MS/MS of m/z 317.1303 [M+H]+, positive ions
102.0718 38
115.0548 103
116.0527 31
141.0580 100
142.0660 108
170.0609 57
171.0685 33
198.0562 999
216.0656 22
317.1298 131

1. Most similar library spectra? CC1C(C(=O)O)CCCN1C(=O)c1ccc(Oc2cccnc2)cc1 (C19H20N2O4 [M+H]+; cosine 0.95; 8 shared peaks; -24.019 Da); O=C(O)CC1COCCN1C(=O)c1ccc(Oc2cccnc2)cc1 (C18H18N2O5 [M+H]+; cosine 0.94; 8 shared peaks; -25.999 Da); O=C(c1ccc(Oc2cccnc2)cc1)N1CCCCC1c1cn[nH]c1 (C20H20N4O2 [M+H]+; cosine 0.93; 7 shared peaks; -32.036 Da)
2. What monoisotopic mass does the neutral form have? 316.1223
3. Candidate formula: C17H17FN2O3
4. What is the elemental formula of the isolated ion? C17H18FN2O3+
5. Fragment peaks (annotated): 116.0527 C5H7FNO+, 115.0548 C6H8FO+, 102.0718 C5H9FN+
6. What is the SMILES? c1(C(=O)N2CC(F)CC2CO)ccc(Oc2cccnc2)cc1
7. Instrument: Bruker timsTOF Pro 2
8. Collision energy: stepped 20/40/60 eV
9. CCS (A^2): 179.5
